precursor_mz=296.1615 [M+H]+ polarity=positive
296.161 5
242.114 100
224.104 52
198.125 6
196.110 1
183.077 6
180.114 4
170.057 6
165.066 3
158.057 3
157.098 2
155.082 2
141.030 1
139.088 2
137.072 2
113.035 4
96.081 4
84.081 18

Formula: C14H21N3O4
Fragments: 242.114 C10H16N3O4+; 224.104 C10H14N3O3+; 198.125 C9H16N3O2+; 183.077 C8H11N2O3+; 180.114 C9H14N3O+; 170.057 C6H8N3O3+; 96.081 C6H10N+; 84.081 C5H10N+
Smiles: Cc1nn(CC(=O)N2CCCC(OCC3CC3)C2)c(=O)o1
Name: 3-{2-[3-(cyclopropylmethoxy)piperidin-1-yl]-2-oxoethyl}-5-methyl-2,3-dihydro-1,3,4-oxadiazol-2-one
Instrument: Bruker timsTOF Pro 2
Collision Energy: 20 eV
